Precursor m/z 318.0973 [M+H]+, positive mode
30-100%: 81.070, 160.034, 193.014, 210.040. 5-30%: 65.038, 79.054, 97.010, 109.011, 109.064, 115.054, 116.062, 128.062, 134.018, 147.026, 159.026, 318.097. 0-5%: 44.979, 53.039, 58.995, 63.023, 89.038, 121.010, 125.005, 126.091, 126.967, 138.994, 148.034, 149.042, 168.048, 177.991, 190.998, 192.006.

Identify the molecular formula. C17H19NOS2
Elemental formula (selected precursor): C17H20NOS2+
Substructures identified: amide, thiophene
SMILES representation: O=C(NCCc1ccc(-c2cccs2)s1)C1CC=CCC1
MS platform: Orbitrap ID-X, MSn scans merged into one pseudo-MS2
Collision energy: NCE 20/30/40/60 merged
